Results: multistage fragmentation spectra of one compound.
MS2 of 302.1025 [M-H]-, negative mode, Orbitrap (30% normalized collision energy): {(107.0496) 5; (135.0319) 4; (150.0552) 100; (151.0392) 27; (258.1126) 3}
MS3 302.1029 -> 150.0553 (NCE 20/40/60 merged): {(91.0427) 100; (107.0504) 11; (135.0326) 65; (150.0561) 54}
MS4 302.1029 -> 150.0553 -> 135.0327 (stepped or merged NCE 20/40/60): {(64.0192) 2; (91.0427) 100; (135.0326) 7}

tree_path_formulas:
C16H16NO5- -(C8H8O3)-> C8H8NO2- -(CH3)-> C7H5NO2-
1. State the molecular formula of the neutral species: C16H17NO5
2. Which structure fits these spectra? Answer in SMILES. O=C(O)C1CC=CCC1C(=O)Nc1ccc(C(=O)OC)cc1
